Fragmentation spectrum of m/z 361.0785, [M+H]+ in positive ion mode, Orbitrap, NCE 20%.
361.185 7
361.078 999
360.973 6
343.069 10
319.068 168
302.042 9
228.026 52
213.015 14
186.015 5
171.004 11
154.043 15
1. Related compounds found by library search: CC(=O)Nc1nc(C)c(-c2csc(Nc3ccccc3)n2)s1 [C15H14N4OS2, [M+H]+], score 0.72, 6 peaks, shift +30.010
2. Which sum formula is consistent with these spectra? C16H16N4O2S2
3. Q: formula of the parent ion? C16H17N4O2S2+
4. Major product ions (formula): 319.068 C14H15N4OS2+
5. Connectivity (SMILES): COc1ccccc1Nc1nc(-c2sc(NC(C)=O)nc2C)cs1
